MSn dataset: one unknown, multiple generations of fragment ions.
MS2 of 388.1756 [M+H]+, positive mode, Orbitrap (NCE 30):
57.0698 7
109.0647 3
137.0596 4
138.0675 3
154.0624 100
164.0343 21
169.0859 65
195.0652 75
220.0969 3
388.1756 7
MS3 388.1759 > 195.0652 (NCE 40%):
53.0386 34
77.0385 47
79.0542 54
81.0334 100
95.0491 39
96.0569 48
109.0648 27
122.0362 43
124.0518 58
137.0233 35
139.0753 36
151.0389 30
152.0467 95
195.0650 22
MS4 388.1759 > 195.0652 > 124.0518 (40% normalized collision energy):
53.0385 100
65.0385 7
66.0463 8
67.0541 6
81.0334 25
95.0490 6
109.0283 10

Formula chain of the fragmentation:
C21H26NO6+ -(C11H15NO2)-> C10H11O4+ -(C3H3O2)-> C7H8O2+
formula	C21H25NO6
smiles	COc1cc(C(=O)Nc2ccc(C(=O)OCC(C)C)cc2)cc(OC)c1OC
name	Isobutyl 4-(3,4,5-trimethoxybenzamido)benzoate
